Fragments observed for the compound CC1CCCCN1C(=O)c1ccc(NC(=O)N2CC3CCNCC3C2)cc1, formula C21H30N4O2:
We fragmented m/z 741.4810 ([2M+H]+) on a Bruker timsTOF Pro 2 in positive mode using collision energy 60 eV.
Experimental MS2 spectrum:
[272.1387, 100] <C15H18N3O2+>; [219.1501, 90] <C13H19N2O+>; [245.1298, 77] <C14H17N2O2+>; [153.1030, 58] <C8H13N2O+>; [371.2444, 44] <C21H31N4O2+>
CCS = 284.4
